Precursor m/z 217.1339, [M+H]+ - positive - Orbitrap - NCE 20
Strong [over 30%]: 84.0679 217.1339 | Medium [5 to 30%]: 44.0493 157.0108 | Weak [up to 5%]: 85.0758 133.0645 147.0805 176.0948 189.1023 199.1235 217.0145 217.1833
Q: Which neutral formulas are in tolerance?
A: C13H16N2O (+1.7 ppm), C10H17FN2O2 (-3.6 ppm)
Q: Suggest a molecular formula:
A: C13H16N2O
Q: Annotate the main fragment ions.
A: 85.0758 C4H9N2+, 84.0679 C4H8N2+, 44.0493 C2H6N+
Q: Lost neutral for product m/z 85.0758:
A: C9H8O
Q: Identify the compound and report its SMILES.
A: O(CC1=NCCN1)c1ccccc1C1CC1
Q: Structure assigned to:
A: cirazoline
